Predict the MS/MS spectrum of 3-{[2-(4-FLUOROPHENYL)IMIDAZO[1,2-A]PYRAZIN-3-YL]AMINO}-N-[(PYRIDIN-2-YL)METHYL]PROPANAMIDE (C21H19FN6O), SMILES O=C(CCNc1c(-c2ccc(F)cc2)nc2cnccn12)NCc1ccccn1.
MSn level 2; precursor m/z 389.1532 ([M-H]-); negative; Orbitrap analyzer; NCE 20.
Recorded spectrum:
Mass,norm. int.,label
149.0711,1.00,
227.0727,0.78,
389.1520,0.44,C21H18FN6O-
239.0726,0.06,
